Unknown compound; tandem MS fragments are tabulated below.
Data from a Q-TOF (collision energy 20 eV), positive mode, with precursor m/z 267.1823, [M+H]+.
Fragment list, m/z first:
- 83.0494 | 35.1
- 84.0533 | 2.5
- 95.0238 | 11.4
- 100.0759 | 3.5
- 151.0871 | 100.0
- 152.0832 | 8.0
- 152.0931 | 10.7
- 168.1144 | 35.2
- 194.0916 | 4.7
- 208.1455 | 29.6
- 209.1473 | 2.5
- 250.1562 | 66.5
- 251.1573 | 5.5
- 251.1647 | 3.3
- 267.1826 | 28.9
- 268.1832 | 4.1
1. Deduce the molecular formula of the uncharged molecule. C13H22N4O2
2. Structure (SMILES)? CC(C)(CC(N)=O)NC(=O)c1cnn(CC(C)C)c1
